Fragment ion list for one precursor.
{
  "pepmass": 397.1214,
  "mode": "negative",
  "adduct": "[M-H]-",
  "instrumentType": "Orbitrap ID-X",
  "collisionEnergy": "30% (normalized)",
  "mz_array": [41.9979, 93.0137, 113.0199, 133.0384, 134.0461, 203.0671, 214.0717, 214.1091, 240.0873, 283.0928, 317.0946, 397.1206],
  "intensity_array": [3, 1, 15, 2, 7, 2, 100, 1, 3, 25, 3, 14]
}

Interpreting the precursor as [M-H]- gives M = 397.1214 + 1.0073, i.e. 398.1287 Da.
Accurate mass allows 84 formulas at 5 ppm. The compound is C19H16F2N6O2 (-4.0 ppm, 14 rings plus double bonds).
Observed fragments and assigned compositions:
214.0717 C10H8N5O-, loss of C9H7F2NO
134.0461 C5H4N5-, loss of C14H11F2NO2
113.0199 C6H3F2-, loss of C13H12N6O2
41.9979 CNO-, loss of C18H15F2N5O; cyanate
Which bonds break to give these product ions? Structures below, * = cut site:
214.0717 *n1ncc2c(NCc3ccco3)ncnc21
134.0461 *Nc1ncnc2c1cnn2*
113.0199 *c1ccc(F)cc1F
Structure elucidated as N(Cc1ccco1)c1ncnc2c1cnn2CCNC(=O)c1ccc(F)cc1F; its formula is C19H16F2N6O2.
